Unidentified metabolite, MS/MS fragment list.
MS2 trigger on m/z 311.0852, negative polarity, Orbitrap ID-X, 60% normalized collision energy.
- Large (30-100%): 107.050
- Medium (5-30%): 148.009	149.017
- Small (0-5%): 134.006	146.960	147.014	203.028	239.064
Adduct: [M-H]-
Neutral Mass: 312.0932
Precursor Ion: C17H15N2O2S-
Fragments: 149.017 C7H5N2S-, 148.009 C7H4N2S-, 107.050 C7H7O-
Formula: C17H16N2O2S
Rdbe: 11
Groups: amide, benzene ring, thiazole
Smiles: O=C(Nc1nc2ccccc2s1)C(C)Oc1ccccc1C
